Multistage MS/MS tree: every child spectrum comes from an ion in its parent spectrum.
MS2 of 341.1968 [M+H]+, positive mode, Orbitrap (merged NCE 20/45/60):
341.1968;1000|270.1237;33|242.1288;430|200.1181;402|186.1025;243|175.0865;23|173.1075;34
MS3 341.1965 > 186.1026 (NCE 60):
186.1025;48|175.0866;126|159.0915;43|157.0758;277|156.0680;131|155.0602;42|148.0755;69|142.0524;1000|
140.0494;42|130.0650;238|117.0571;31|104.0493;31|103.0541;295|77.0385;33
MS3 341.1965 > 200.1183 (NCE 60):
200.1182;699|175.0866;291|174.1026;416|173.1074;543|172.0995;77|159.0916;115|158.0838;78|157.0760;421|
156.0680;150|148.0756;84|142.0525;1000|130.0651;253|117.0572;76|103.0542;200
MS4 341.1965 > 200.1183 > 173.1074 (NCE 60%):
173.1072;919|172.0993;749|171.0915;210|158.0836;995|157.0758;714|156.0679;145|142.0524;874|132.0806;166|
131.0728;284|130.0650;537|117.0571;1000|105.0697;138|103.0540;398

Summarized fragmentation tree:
C19H25N4O2+ -(C8H13NO2)-> C11H12N3+
C19H25N4O2+ -(C7H11NO2)-> C12H14N3+ -(CHN)-> C11H13N2+
Identify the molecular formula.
C19H24N4O2
Structural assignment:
c12ccc(N3CCOC(C(=O)N4CCCC4)C3)nc1nc(C)cc2C
